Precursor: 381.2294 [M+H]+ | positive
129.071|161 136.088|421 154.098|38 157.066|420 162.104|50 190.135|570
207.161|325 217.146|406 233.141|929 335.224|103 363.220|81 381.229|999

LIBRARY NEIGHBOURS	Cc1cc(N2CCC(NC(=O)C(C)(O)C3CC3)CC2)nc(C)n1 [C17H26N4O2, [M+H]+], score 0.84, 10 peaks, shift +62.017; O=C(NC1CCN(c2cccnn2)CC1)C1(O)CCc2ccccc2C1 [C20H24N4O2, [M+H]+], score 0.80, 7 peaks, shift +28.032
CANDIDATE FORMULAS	C13H30FN8O2P (+2.1 ppm), C22H28N4O2 (+2.4 ppm), C18H36O6S (-3.0 ppm), C27H28N2 (-8.2 ppm); 44 CHNOPSFCl formulas within 10 ppm
FORMULA	C22H28N4O2
SMILES	CCc1cc(N2CCC(NC(=O)C3(O)CCc4ccccc4C3)CC2)ncn1
INSTRUMENT	Bruker timsTOF Pro 2
COLLISION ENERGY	40 eV
CCS	197.2
